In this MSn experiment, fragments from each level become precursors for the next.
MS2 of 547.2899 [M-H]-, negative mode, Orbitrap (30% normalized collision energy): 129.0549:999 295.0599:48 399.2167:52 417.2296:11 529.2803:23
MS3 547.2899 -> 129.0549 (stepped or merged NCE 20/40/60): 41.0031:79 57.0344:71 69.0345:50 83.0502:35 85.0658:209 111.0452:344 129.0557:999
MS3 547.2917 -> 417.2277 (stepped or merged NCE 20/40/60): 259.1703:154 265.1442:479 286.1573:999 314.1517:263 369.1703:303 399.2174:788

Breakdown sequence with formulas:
C30H43O9- -(C24H34O6)-> C6H9O3-
C30H43O9- -(C6H10O3)-> C24H33O6-
- Top-ranked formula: C30H44O9
- Any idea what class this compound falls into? Prenol lipids
- Common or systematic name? 20-Hydroxylganoderic acid G
- SMILES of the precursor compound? CC(CC(=O)CC(C)(O)C1CC(=O)C2(C)C3=C(C(=O)C(O)C12C)C1(C)CCC(O)C(C)(C)C1CC3O)C(=O)O
